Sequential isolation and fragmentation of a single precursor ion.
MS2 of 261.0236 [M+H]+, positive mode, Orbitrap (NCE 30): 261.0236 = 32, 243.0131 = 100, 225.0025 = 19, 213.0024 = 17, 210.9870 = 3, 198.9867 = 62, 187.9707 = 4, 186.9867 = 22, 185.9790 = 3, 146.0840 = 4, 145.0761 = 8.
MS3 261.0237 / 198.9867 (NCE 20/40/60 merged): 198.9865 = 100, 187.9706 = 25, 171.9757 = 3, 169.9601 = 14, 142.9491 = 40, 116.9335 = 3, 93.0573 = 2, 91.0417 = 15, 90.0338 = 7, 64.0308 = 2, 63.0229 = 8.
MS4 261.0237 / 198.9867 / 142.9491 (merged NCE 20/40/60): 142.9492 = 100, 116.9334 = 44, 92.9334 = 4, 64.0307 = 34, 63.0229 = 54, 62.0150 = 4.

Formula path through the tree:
C9H14BrN2O2+, minus C2H6O2 gives C7H8BrN2+, minus C2H4N2 gives C5H4Br+
{"formula": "C9H13BrN2O2", "smiles": "Cc1nc(NC(CO)CO)ccc1Br"}
